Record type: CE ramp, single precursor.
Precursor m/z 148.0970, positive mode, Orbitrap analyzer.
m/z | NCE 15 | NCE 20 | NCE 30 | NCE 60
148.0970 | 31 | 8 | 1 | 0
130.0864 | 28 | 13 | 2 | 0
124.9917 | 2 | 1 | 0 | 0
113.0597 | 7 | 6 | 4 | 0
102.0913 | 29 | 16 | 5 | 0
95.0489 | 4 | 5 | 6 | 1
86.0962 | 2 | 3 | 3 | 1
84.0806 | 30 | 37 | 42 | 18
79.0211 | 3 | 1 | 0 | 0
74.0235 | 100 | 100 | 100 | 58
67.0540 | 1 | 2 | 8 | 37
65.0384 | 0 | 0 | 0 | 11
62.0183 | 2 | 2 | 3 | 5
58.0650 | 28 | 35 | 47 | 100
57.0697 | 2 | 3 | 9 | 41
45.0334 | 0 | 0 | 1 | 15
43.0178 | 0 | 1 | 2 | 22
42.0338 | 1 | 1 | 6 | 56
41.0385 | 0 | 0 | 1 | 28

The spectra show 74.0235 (C2H4NO2+) as the strongest signal at low energy, with 58.0650 (C3H8N+) taking its place at high energy.
1. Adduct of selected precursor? [M+H]+
2. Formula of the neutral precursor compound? C6H13NO3
3. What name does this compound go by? Hydroxyisoleucine
4. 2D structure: CC(O)C(C)C(N)C(=O)O
5. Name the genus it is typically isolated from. Trigonella
